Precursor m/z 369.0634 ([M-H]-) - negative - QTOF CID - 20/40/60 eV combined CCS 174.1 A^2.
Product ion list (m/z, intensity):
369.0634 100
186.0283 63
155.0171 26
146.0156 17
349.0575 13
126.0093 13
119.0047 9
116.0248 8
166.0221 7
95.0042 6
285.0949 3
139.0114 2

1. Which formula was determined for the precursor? C15H12F3N4O2S-
2. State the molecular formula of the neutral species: C15H13F3N4O2S
3. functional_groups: sulfonamide; benzene ring; pyridine; trifluoromethyl
4. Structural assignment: O=S(=O)(Cc1ccccc1)NCc1nnc2ccc(C(F)(F)F)cn12
5. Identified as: 1-phenyl-N-{[6-(trifluoromethyl)-[1,2,4]triazolo[4,3-a]pyridin-3-yl]methyl}methanesulfonamide
